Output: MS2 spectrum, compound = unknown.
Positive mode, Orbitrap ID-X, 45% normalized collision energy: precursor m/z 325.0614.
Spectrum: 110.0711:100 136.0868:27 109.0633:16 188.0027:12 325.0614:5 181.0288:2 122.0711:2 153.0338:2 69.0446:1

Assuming [M+H]+, what neutral mass results? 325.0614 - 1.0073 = 324.0541 Da.
51 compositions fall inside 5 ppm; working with C14H14Cl2N4O (-1.1 ppm; RDBE 9).
Annotated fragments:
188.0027 C8H8Cl2N+, loss of C6H7N3O
136.0868 C7H10N3+, loss of C7H5Cl2NO
110.0711 C5H8N3+, loss of C9H7Cl2NO
109.0633 C5H7N3+, loss of C9H8Cl2NO
Likely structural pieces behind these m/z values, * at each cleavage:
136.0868 *C(C)N1CCn2ccnc21
110.0711 *N1CCn2ccnc21
109.0633 *N1CCn2ccnc21
Pretty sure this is CC(C(=O)Nc1cc(Cl)ccc1Cl)N1CCn2ccnc21 - formula checks out as C14H14Cl2N4O.
